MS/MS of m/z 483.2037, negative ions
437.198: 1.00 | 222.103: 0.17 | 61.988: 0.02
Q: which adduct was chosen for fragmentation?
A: [M+HCOO]-
Q: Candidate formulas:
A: C27H26N4O2 (-0.2 ppm), C15H33ClF2N4O6 (-0.4 ppm), C22H27ClN8 (+1.8 ppm), C22H29F3N4S (-2.3 ppm); 74 CHNOPSFCl formulas within 5 ppm
Q: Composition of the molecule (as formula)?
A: C27H26N4O2
Q: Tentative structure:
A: COCCn1cc(CC(=O)NC(c2ccccc2)c2nc3ccccc3[nH]2)c2ccccc21
Q: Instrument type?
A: Orbitrap ID-X
Q: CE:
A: 20% (normalized)
